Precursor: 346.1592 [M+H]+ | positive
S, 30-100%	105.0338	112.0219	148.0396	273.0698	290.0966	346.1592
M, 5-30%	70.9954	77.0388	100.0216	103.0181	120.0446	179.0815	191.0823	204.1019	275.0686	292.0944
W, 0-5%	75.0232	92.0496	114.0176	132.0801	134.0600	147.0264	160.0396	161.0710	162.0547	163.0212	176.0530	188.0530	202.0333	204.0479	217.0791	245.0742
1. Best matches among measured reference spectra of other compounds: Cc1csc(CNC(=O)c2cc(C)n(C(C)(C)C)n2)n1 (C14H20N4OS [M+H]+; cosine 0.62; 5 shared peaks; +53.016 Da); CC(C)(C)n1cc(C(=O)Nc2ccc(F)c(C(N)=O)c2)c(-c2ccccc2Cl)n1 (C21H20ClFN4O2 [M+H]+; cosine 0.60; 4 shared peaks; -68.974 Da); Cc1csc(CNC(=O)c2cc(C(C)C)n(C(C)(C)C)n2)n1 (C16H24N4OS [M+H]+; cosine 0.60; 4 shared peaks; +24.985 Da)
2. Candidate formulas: C9H24ClN7O5 (-2.4 ppm), C18H23N3O2S (+2.4 ppm), C17H28ClNO2S (-2.9 ppm), C20H21F2NO2 (-6.1 ppm), C11H28N3O5PS (+9.3 ppm); 58 CHNOPSFCl formulas within 10 ppm
3. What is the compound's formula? C18H23N3O2S
4. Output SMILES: Cc1ncc(CN(C)C(=O)c2ccc(C(=O)NC(C)(C)C)cc2)s1
5. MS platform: Bruker timsTOF Pro 2
6. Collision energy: 20/40/60 eV combined
7. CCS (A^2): 186.0
